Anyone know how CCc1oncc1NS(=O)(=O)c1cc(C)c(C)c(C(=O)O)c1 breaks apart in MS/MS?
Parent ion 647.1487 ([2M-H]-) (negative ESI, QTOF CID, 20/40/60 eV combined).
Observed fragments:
(148.0069 m/z, 2)
(149.0607 m/z, 8) [C9H9O2-]
(169.0327 m/z, 24) [C8H9O2S-]
(213.0233 m/z, 100) [C9H9O4S-]
(323.0707 m/z, 57) [C14H15N2O5S-]
CCS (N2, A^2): 247.8
